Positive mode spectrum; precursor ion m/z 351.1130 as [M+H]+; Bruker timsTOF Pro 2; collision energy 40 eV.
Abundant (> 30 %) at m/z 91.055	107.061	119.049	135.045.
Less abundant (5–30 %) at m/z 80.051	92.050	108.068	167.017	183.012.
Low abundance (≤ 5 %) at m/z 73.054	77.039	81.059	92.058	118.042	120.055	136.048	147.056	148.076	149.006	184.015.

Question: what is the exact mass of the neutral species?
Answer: 350.1049
Question: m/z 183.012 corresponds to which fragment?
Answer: C8H7O3S+
Question: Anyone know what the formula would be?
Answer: C15H18N4O4S
Question: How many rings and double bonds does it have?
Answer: 9
Question: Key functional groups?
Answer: methoxy, sulfonamide, benzene ring, pyrrolidine
Question: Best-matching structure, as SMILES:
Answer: COC1CN(S(=O)(=O)c2cccc3c2OCC3)CC1c1c[nH]nn1
